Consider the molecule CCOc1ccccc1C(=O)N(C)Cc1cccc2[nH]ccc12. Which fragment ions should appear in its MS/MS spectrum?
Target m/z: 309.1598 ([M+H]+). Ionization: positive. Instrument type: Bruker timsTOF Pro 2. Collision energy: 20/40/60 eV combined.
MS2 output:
+++ (over 30%)	130.0660
++ (5 to 30%)	149.0605 180.1027 103.0550
+ (up to 5%)	121.0297 121.0656 77.0395
